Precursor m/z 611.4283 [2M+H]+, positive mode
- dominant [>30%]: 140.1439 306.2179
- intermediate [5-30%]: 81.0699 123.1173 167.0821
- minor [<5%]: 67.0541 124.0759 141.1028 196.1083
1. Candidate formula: C17H27N3O2
2. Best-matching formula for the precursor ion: C34H55N6O4+
3. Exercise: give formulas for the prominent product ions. 306.2179 C17H28N3O2+, 167.0821 C8H11N2O2+, 140.1439 C9H18N+
4. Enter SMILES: Cc1noc(C)c1CCNC(=O)NC1CC1C1CCCCC1
5. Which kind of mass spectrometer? Bruker timsTOF Pro 2
6. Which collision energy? 20/40/60 eV combined
7. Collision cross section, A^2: 254.9
